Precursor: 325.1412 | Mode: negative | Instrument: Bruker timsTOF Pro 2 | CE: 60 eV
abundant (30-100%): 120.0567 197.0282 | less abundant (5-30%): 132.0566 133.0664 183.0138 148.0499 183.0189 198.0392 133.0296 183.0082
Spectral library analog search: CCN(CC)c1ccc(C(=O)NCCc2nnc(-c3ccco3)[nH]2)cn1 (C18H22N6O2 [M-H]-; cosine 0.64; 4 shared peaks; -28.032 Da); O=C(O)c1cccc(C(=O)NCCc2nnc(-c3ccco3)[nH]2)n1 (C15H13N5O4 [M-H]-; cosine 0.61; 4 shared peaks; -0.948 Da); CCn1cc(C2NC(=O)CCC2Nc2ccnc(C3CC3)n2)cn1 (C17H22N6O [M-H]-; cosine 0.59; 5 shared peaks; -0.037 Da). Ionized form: [M-H]-. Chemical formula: C16H18N6O2. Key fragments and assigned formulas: 132.0566 C7H6N3-, 120.0567 C6H6N3-. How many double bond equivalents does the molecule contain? 11. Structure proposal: CN(C)c1ncccc1C(=O)NCCc1nnc(-c2ccco2)[nH]1.
